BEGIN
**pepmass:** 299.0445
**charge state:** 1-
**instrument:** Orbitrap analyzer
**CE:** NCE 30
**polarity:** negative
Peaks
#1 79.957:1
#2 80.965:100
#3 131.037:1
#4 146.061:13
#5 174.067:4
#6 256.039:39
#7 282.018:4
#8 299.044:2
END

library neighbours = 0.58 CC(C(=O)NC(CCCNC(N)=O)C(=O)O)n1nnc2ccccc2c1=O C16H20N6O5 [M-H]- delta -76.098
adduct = [M-H]-
formula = C10H12N4O5S
neutral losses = CHNO (isocyanic acid) to 256.039
class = Indoles and derivatives
smiles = CN1c2cc(O)c(N=NC(N)=O)cc2CC1S(=O)(=O)O
name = Carbazochrome sulfonic acid
